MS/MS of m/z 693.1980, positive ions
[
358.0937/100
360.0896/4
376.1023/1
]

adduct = [2M+Na]+
formula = C16H18ClN3O3
instrument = Bruker timsTOF Pro 2
collision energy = 40 eV
ccs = 275.4
